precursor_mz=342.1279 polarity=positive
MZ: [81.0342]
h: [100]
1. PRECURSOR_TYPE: [M+H]+
2. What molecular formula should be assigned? C18H19N3O2S
3. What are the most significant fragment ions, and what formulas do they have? 81.0342 C5H5O+
4. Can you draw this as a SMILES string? C1(Sc2nnc(-c3ccccc3)n2Cc2ccco2)CCOCC1
5. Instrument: Bruker timsTOF Pro 2
6. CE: 60 eV
7. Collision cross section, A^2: 181.7
